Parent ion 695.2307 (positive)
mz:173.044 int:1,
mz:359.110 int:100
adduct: [2M+Na]+
neutral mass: 336.1198
formula: C16H15F3N4O
instrument: Bruker timsTOF Pro 2
collision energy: 40 eV
ccs: 241.0
